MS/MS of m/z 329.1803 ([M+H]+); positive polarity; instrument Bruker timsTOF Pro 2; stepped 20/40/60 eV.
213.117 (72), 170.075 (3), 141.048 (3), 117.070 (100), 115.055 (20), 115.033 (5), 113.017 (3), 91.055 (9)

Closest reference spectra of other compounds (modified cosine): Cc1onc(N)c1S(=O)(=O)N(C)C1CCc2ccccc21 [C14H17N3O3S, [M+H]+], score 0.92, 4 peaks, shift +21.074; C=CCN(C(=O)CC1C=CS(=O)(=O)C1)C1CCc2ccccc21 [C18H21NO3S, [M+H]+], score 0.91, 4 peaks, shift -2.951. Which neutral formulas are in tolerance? C18H24N4S (+2.6 ppm), C17H26ClFN2O (+3.8 ppm), C16H26FN2O2P (+4.4 ppm), C17H28O4S (+6.7 ppm); 36 CHNOPSFCl formulas within 10 ppm. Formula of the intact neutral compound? C18H24N4S. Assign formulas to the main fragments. 213.117 C9H17N4S+, 117.070 C9H9+, 115.055 C9H7+, 115.033 C4H7N2S+, 91.055 C7H7+. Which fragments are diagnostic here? 91.055 = benzyl/tropylium. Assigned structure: CCc1nsc(N2CCCN(C3CCc4ccccc43)CC2)n1.
